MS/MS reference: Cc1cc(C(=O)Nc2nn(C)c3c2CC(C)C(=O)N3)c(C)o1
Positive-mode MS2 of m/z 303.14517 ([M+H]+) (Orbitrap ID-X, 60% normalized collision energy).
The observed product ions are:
dominant, 30-100% | 123.04357 [C7H7O2+]
intermediate, 5-30% | 81.03304 [C5H5O+], 43.01765 [C2H3O+], 53.03829 [C4H5+]
minor, 0-5% | 95.04883 [C6H7O+], 181.10814 [C8H13N4O+]
